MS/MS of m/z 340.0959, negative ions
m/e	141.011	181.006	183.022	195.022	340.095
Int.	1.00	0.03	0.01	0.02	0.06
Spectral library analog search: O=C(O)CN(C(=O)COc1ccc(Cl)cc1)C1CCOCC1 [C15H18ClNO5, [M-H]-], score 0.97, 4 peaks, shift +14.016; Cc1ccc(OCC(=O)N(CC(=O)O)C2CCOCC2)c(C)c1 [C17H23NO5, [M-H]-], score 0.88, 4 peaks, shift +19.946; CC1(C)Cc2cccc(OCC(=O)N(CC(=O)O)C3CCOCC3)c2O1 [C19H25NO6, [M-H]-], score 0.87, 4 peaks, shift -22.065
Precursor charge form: [M-H]-
Which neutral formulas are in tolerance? C16H20ClNO5 (+0.5 ppm), C9H17ClF5N5O (-2.9 ppm), C10H18F2N5O4P (-9.6 ppm); 77 CHNOPSFCl formulas within 10 ppm
So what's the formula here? C16H20ClNO5
For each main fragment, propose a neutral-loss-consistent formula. 181.006 C9H6ClO2-, 141.011 C7H6ClO-
Loss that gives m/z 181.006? C7H13NO3
SMILES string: Cc1cc(Cl)ccc1OCC(=O)N(CC(=O)O)C1CCOCC1
MS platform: Bruker timsTOF Pro 2
Collision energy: 20 eV
Collision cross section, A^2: 183.5
